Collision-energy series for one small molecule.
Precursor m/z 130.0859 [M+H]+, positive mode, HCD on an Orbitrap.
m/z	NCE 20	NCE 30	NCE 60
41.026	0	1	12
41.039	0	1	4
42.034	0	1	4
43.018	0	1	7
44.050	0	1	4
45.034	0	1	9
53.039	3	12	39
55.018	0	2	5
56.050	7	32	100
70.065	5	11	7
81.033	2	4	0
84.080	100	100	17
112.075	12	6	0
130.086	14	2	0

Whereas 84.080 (C5H10N+) is the most intense fragment under gentle conditions, 56.050 (C3H6N+) prevails under harsh ones.
- Fragmentation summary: 112.075 C6H10NO+; 84.080 C5H10N+; 70.065 C4H8N+; 56.050 C3H6N+; 53.039 C4H5+; 41.026 C2H3N+
- what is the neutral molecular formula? C6H11NO2
- Candidate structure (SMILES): N(C)C1(C(=O)O)CCC1
